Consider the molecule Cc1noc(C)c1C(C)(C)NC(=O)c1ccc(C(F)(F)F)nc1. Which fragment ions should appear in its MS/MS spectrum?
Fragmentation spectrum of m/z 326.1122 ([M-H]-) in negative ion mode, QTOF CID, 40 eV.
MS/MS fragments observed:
68.995 82 CF3-
138.092 22 C8H12NO-
146.021 999 C6H3F3N-
189.025 204
